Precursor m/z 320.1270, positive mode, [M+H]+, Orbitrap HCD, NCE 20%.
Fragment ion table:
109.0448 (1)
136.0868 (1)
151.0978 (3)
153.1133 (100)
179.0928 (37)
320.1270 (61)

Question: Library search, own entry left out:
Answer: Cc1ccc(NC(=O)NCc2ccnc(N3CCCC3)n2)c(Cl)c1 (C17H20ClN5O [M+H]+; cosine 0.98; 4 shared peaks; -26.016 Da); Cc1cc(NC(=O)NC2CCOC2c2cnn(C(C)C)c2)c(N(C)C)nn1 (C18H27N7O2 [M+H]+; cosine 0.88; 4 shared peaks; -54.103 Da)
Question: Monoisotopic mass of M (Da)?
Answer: 319.1200
Question: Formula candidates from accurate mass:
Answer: C14H18N5O2P (-0.3 ppm), C15H18ClN5O (-0.8 ppm), C13H22FN3OS2 (+2.8 ppm), C20H17NO3 (-3.5 ppm), C16H13N7O (+4.9 ppm); 26 CHNOPSFCl formulas within 5 ppm
Question: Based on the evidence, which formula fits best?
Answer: C15H18ClN5O
Question: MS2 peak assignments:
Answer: 179.0928 C8H11N4O+, 153.1133 C7H13N4+, 151.0978 C7H11N4+
Question: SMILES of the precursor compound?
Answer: C(NC(=O)Nc1ccc(C)c(Cl)c1)c1ccnc(N(C)C)n1
